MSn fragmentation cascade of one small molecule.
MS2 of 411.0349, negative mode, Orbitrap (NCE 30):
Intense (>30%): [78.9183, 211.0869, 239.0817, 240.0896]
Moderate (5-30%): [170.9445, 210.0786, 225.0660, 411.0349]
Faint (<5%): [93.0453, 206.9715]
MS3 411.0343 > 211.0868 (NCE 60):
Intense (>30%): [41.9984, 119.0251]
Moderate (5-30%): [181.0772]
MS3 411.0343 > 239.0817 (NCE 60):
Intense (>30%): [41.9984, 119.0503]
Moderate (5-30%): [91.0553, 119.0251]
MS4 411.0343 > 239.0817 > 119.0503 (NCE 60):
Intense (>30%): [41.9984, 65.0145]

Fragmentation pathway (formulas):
C20H16BrN2O3- -(C7H5BrO2)-> C13H11N2O-
C20H16BrN2O3- -(C6H5BrO)-> C14H11N2O2- -(C6H4N2O)-> C8H7O-
Question: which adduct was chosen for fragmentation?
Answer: [M-H]-
Question: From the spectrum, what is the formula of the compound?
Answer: C20H17BrN2O3
Question: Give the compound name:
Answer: 3-[(2-bromophenoxy)methyl]-4-methoxy-N-(3-pyridinyl)benzamide
Question: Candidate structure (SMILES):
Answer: COc1ccc(C(=O)Nc2cccnc2)cc1COc1ccccc1Br
